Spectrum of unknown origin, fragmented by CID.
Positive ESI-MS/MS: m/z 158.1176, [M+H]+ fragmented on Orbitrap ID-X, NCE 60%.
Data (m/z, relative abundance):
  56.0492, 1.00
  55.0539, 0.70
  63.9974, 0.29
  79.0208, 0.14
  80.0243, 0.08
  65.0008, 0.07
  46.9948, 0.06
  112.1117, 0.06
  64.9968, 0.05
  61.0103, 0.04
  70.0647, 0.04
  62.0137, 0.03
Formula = C8H15NO2
Smiles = CC1CCC(C)N1CC(=O)O
Name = 2-(2,5-dimethylpyrrolidin-1-yl)acetic acid
